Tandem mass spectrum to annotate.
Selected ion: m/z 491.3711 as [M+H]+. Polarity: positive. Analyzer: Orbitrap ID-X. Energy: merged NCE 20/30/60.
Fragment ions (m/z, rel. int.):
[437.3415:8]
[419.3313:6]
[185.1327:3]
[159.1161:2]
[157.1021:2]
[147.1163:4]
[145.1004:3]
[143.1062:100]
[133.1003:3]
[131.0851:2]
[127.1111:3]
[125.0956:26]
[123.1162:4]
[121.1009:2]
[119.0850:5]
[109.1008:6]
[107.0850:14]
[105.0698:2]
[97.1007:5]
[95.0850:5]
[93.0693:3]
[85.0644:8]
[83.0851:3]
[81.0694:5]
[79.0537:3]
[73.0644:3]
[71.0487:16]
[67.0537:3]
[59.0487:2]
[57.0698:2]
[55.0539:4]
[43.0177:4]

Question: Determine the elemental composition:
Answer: C30H50O5
Question: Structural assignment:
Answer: CC(C)(O)C1CCC(C)(C2C(O)CC3(C)C4CC(O)C5C(C)(C)C(O)CCC56CC46CCC23C)O1
Question: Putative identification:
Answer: Cycloastragenol
